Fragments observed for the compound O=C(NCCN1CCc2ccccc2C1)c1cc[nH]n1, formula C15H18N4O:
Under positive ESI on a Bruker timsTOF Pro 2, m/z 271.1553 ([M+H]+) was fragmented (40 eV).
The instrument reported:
(94.0402, 74%)(C4H4N3+)  (95.0242, 67%)(C4H3N2O+)  (117.0701, 3%)(C9H9+)  (138.0667, 100%)(C6H8N3O+)  (160.1123, 7%)(C11H14N+)
CCS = 163.3
